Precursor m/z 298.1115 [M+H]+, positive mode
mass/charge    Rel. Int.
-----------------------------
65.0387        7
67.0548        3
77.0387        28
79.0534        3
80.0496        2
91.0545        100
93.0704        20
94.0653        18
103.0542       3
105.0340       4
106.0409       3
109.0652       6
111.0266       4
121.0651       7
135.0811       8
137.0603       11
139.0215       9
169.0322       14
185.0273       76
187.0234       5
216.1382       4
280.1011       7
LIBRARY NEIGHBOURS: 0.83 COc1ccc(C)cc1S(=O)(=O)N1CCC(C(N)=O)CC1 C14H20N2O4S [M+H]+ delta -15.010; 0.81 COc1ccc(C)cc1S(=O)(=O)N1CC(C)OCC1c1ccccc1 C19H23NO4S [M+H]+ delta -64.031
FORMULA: C14H19NO4S
PRECURSOR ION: C14H20NO4S+
DIAGNOSTIC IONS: 77.0387 = phenyl
SMILES: COc1ccc(C)cc1S(=O)(=O)N1CC(O)(C2CC2)C1
INSTRUMENT: Bruker timsTOF Pro 2
COLLISION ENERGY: stepped 20/40/60 eV
CCS: 164.5
